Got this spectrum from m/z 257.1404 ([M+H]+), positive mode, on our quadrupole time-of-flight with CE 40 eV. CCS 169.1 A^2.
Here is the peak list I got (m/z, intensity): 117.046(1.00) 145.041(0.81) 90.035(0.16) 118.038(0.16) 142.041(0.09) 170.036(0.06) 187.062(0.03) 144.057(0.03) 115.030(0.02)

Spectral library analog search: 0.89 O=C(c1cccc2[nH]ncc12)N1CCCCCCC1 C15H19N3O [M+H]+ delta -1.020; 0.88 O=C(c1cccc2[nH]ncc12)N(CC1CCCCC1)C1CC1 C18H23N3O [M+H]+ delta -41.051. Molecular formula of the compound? C14H16N4O. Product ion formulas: 145.041 C8H5N2O+; 117.046 C7H5N2+; 90.035 C6H4N+. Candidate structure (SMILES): CCC(C)(C)c1noc(-c2ccc(C#N)nc2C)n1.
